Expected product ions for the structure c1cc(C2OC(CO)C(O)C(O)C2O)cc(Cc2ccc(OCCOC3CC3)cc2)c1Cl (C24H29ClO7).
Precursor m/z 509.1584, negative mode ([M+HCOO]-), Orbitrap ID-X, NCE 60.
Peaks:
mz,intensity
44.9977,100
59.0133,9
217.0421,6
